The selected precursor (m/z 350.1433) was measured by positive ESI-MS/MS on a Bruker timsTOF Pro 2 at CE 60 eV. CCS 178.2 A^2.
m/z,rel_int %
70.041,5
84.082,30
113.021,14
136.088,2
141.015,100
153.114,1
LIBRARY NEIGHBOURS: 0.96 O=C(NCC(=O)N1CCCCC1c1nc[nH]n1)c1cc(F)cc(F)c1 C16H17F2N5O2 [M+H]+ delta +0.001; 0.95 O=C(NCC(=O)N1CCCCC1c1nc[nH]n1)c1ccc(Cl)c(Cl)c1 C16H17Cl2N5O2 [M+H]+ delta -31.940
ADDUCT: [M+H]+
CANDIDATE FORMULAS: C19H19N5S (-0.3 ppm), C16H17F2N5O2 (+2.8 ppm), C16H20FN5OS (-3.5 ppm), C15H27NO4S2 (-6.1 ppm), C9H22F3N7S2 (+8.6 ppm); 63 CHNOPSFCl formulas within 10 ppm
FORMULA: C16H17F2N5O2
DIAGNOSTIC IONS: 84.082 = tetrahydropyridinium (piperidine type)
GROUPS: amide, benzene ring, piperidine, aryl fluoride
SMILES: O=C(NCC(=O)N1CCCCC1c1nc[nH]n1)c1ccc(F)cc1F
